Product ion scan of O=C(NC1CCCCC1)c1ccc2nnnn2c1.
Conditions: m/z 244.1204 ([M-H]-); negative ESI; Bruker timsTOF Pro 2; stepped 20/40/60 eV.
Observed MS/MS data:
high, > 30 %: 91.031 / 119.037 [C5H3N4-] / 244.121 [C12H14N5O-]. mid, 5–30 %: 216.115. low, ≤ 5 %: 134.038.
CCS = 169.8
